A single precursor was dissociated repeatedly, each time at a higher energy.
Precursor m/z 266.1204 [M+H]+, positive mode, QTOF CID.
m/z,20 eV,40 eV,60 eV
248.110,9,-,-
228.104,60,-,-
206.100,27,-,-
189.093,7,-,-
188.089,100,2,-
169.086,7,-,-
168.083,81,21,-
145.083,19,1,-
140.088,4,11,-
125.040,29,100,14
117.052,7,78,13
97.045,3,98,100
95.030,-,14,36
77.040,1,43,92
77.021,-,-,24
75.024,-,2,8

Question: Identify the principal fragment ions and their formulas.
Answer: 206.100 C9H14F2NO2+, 188.089 C9H12F2NO+, 168.083 C6H12F2NO2+, 125.040 C7H6FO+, 117.052 C6H7F2+, 95.030 C3H5F2O+, 77.021 C3H3F2+
Question: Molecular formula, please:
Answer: C11H17F2NO4
Question: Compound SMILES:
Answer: COC(=O)C(C)NC(=O)C(F)(F)C1(O)CCCC1
